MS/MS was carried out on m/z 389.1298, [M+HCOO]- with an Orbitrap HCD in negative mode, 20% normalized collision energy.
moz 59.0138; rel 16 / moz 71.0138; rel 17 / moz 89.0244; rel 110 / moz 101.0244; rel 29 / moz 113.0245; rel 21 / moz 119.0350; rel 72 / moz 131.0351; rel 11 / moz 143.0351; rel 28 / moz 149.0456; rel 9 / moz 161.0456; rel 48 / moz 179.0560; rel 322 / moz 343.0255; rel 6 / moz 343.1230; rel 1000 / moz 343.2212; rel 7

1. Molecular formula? C12H24O11
2. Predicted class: Fatty Acyls / Fatty acyl glycosides
3. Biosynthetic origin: Carbohydrates > Saccharides
4. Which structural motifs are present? alcohol; glycoside
5. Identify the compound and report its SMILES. OCC(O)C(O)C(OC1OC(CO)C(O)C(O)C1O)C(O)CO
